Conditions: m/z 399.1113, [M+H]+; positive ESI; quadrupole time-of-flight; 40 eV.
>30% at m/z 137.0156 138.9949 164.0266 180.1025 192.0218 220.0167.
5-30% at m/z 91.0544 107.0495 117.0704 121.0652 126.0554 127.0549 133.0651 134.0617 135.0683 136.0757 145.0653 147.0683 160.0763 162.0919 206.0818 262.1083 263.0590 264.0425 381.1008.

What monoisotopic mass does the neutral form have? 398.1033
Can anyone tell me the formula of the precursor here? C21H20ClN2O4+
Major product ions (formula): 192.0218 C10H7ClNO+, 180.1025 C10H14NO2+, 164.0266 C9H7ClN+
What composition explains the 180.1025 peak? C10H14NO2+
For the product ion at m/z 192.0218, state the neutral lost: C11H13NO3
Candidate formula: C21H19ClN2O4
IHD? 13
What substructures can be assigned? amide; phenol; benzene ring; morpholine; aryl chloride
Connectivity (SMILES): O=C(Cc1coc(-c2ccc(Cl)cc2)n1)N1CCOC(c2cccc(O)c2)C1
